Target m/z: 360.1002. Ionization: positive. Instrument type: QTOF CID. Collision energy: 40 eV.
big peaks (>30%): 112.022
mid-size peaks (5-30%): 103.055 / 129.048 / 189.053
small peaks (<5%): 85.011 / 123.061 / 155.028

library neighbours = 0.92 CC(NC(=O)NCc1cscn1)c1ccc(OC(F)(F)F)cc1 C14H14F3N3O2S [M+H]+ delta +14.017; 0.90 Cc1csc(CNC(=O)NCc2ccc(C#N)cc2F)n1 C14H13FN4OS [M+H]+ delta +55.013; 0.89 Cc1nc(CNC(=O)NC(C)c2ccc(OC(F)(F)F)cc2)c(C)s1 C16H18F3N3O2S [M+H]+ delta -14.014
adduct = [M+H]+
formula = C15H16F3N3O2S
smiles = Cc1cnc(CNC(=O)NC(C)c2ccc(OC(F)(F)F)cc2)s1
name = 3-[(5-methyl-1,3-thiazol-2-yl)methyl]-1-[(1S)-1-[4-(trifluoromethoxy)phenyl]ethyl]urea
